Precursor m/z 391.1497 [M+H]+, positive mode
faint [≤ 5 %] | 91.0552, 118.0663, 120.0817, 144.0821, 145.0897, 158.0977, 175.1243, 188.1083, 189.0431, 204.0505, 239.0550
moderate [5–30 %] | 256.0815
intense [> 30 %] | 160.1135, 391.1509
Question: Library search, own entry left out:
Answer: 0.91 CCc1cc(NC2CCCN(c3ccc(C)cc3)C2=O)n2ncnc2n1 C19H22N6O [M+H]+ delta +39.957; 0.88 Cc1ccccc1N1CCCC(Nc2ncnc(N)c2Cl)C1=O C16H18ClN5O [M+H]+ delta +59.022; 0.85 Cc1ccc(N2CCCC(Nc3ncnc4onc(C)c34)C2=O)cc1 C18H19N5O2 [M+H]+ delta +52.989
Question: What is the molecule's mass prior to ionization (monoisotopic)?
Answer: 390.1416
Question: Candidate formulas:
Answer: C18H17F3N6O (+2.1 ppm), C14H31ClN2O4S2 (+2.7 ppm), C12H19F5N6O3 (-3.7 ppm), C14H28FO9P (-7.9 ppm); 134 CHNOPSFCl formulas within 10 ppm
Question: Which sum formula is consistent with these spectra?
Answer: C18H17F3N6O
Question: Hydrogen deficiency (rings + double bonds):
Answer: 12
Question: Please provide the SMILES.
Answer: C1CCC(Nc2cc(C(F)(F)F)nc3ncnn23)C(=O)N1c1ccc(C)cc1
Question: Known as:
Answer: 1-(4-methylphenyl)-3-{[5-(trifluoromethyl)-[1,2,4]triazolo[1,5-a]pyrimidin-7-yl]amino}piperidin-2-one
Question: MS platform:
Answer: Bruker timsTOF Pro 2
Question: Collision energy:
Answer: 20/40/60 eV combined
Question: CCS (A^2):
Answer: 195.2
